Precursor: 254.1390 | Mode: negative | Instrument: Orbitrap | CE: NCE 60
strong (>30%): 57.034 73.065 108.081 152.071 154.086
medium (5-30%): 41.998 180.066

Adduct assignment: [M-H]-. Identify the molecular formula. C13H21NO4. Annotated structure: CC(C)(C)OC(=O)N1CCC2(CC2)CC1C(=O)O.
